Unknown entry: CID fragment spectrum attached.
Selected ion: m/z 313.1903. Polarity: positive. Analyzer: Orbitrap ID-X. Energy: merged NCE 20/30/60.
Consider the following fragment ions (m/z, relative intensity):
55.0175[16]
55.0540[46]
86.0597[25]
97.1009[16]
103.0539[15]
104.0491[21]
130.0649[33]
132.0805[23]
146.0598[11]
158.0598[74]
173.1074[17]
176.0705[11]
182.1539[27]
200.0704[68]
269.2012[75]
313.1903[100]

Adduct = [M+H]+
Formula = C19H24N2O2
Smiles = O=C(CCc1conc1-c1ccccc1)NCC1CCCCC1
Name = N-(CYCLOHEXYLMETHYL)-3-(3-PHENYL-1,2-OXAZOL-4-YL)PROPANAMIDE
